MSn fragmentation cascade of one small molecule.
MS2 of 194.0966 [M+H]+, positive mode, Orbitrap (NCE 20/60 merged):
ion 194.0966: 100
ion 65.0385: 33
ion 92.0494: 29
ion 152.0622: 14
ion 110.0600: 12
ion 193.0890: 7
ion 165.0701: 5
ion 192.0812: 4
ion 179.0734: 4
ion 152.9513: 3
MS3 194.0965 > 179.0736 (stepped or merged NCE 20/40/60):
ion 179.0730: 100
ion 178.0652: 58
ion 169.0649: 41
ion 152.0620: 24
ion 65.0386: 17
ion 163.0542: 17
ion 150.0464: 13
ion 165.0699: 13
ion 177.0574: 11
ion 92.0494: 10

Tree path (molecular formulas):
C14H12N+ -(CH3)-> C13H9N+
Formula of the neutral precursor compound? C14H11N. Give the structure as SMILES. Cc1cccc(C#Cc2ccccc2)n1. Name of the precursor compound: MPEP.
